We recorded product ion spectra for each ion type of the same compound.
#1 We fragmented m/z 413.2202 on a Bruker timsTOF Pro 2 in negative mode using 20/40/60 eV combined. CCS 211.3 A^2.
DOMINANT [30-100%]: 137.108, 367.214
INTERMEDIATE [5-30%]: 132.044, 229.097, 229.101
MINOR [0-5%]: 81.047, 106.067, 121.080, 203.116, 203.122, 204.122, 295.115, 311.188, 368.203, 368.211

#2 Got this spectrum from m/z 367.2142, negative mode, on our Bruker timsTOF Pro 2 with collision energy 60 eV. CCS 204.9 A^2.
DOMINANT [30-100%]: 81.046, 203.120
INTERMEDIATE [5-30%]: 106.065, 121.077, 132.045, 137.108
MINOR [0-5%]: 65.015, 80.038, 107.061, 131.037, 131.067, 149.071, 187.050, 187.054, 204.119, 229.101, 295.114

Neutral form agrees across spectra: 368.2220 from 413.2202 as [M+HCOO]-; 368.2215 from 367.2142 as [M-H]-.
formula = C21H28N4O2
fragments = from the [M-H]- precursor, 203.120 C12H15N2O-; 137.108 C8H13N2-; 132.045 C8H6NO-; 121.077 C7H9N2-; 81.046 C4H5N2-
smiles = CCC(C)n1ncc(C(=O)Nc2cc(C(=O)NCC3CC3)ccc2C)c1C
